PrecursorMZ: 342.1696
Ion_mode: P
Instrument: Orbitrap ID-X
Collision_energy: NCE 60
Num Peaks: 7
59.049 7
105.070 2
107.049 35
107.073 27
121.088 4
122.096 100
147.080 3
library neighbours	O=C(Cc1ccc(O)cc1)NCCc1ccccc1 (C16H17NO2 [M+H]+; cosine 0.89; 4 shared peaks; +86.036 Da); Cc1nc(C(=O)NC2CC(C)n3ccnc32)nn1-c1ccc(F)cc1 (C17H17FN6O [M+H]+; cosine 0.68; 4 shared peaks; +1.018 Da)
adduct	[M+H]+
neutral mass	341.1627
candidate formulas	C10H21F2N7O4 (0.0 ppm), C12H27N3O6S (+0.8 ppm), C20H23NO4 (-1.1 ppm), C15H32ClNOS2 (+2.8 ppm), C13H29ClN3O3P (-3.5 ppm); 22 CHNOPSFCl formulas within 5 ppm
formula	C20H23NO4
fragments	122.096 C8H12N+, 121.088 C8H11N+, 107.073 C7H9N+, 107.049 C7H7O+, 59.049 C3H7O+
class	Phenoxyacetic acid derivatives
smiles	Cc1cc(C)cc(NC(=O)Cc2ccc(OC(C)(C)C(=O)O)cc2)c1
name	Efaproxiral
